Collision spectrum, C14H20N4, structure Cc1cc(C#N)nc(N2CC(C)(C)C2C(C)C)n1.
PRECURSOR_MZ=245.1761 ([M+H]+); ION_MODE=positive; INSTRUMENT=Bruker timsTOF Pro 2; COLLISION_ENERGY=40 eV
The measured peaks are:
78.034 26 C5H4N+
91.030 101 C5H3N2+
93.045 33 C5H5N2+
105.045 176 C6H5N2+
118.041 104 C6H4N3+
120.056 130 C6H6N3+
135.068 86 C6H7N4+
147.067 999 C7H7N4+
